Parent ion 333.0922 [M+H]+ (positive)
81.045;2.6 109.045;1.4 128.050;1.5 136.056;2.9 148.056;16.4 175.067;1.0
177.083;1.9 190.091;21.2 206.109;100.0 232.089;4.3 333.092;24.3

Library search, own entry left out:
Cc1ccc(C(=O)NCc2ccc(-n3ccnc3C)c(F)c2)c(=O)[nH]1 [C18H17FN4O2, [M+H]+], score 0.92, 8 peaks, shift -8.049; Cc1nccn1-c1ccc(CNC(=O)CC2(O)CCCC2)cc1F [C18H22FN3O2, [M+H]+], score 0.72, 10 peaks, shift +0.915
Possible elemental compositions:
C13H15ClF2N4O2 (-0.7 ppm), C16H14ClFN4O (+2.7 ppm), C13H12N6O5 (-6.0 ppm), C12H20F3O3PS (+7.9 ppm), C17H9FN6O (+8.2 ppm); 87 CHNOPSFCl formulas within 10 ppm
Predicted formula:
C16H14ClFN4O
Annotated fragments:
206.109 C11H13FN3+; 190.091 C11H11FN2+
Functional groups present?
amide; benzene ring; imidazole; aryl fluoride; aryl chloride
Candidate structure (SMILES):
Cc1nccn1-c1ccc(CNC(=O)c2cc(Cl)c[nH]2)cc1F
Name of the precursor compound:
4-chloro-N-{[3-fluoro-4-(2-methyl-1H-imidazol-1-yl)phenyl]methyl}-1H-pyrrole-2-carboxamide
Instrument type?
Bruker timsTOF Pro 2
Collision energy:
20/40/60 eV combined
CCS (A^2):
185.4
